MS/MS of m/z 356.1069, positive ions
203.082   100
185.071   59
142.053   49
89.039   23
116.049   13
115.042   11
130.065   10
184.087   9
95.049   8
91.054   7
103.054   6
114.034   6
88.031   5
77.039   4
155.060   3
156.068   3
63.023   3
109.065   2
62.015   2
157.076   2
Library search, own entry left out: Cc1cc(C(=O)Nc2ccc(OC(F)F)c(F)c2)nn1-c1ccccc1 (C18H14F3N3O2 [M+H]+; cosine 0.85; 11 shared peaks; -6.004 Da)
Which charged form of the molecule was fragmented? [M+H]+
Uncharged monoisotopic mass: 355.0991
What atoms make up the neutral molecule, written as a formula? C18H17N3O3S
What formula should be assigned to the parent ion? C18H18N3O3S+
Assigned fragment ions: 185.071 C11H9N2O+; 184.087 C11H10N3+; 89.039 C7H5+
rdbe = 12
Best-matching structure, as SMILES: Cc1ccc(S(=O)(=O)NC(=O)c2cc(C)n(-c3ccccc3)n2)cc1
Instrument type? Orbitrap ID-X, MSn scans merged into one pseudo-MS2
CE: merged NCE 15/20/40/60
